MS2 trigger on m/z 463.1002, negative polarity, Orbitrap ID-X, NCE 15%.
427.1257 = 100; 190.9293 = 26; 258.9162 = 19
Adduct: [M+Cl]-
Neutral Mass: 428.1307
Formula: C24H20N4O2S
Smiles: CC(=O)Nc1ccc(C(=O)CSc2nnc(-c3ccccc3)n2-c2ccccc2)cc1
